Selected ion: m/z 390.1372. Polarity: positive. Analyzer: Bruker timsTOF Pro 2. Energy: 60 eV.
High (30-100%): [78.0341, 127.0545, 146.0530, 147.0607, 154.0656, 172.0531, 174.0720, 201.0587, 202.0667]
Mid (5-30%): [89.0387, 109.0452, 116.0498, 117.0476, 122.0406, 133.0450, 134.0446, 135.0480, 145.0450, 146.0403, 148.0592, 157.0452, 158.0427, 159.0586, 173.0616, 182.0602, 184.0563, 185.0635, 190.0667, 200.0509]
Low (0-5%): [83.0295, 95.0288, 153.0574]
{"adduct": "[M+H]+", "formula": "C21H16FN5O2", "groups": "amide, benzene ring, pyridine, aryl fluoride", "smiles": "c1cccc(-n2ncc(C(=O)NCc3cccnc3Oc3cccc(F)c3)n2)c1"}
